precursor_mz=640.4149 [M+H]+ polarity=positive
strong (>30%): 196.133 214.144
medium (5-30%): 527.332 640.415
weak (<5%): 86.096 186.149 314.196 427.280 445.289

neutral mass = 639.4095
candidate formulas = C37H55ClFN5O (-0.5 ppm), C34H61ClF3NO2S (+2.0 ppm), C33H57N3O9 (-2.9 ppm), C31H60Cl2FN5O3 (+3.0 ppm); 116 CHNOPSFCl formulas within 5 ppm
formula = C33H57N3O9
precursor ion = C33H58N3O9+
rdbe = 7
class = Depsipeptides
smiles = CC(C)C1OC(=O)C(C(C)C)N(C)C(=O)C(C(C)C)OC(=O)C(C(C)C)N(C)C(=O)C(C(C)C)OC(=O)C(C(C)C)N(C)C1=O
name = Enniatin B
reported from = Fusarium acuminatum, Gibberella tricincta, Gibberella intricans, Fusarium oxysporum
instrument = Orbitrap ID-X
collision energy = NCE 20%
